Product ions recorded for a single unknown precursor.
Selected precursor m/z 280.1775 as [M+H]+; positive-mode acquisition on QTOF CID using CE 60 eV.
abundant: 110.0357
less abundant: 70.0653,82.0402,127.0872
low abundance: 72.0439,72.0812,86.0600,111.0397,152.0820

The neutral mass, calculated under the [M+H]+ assumption, is 280.1775 - 1.0073 = 279.1702 Da.
Accurate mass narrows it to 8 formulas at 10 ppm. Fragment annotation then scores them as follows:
C10H22FN5O3 -1.6 ppm, 87%
C13H21N5O2 +2.5 ppm, 97%
C11H26N3O3P -3.4 ppm, 27%
C8H22ClN9 +5.6 ppm, 89%
Taking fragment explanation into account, C13H21N5O2 ranks highest (+2.5 ppm; RDBE 6).
With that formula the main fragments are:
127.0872 C6H11N2O+, loss of C7H11N3O
110.0357 C4H4N3O+, loss of C9H18N2O
82.0402 C3H4N3+, loss of C10H18N2O2
72.0812 C4H10N+, loss of C9H12N4O2
72.0439 C3H6NO+, loss of C10H16N4O
70.0653 C4H8N+, loss of C9H14N4O2
Annotation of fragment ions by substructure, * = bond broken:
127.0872 *N1CCCN(C)C(=O)C1
110.0357 *C(=O)Nc1cnn(*)c1
82.0402 *Nc1cnn(*)c1
72.0812 *CCCN(*)C
Taken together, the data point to CCCn1cc(NC(=O)N2CCCN(C)C(=O)C2)cn1 (C13H21N5O2).
